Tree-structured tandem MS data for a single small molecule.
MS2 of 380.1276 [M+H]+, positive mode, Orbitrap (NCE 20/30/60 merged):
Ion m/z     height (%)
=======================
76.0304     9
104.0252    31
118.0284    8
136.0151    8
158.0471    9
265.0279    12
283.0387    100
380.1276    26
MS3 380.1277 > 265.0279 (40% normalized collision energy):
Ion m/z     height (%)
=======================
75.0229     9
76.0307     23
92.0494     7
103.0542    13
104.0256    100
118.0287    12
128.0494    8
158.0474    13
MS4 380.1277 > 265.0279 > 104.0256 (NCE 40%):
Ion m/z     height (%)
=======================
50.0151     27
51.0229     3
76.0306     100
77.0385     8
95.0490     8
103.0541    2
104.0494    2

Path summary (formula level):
C17H22N3O5S+ -(C6H13NO)-> C11H9N2O4S+ -(C4H5N2O3S)-> C7H4O+
Question: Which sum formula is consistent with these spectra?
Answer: C17H21N3O5S
Question: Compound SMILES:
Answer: Cc1cc(NS(=O)(=O)c2cccc(C(=O)N3CCOCC(C)C3)c2)no1
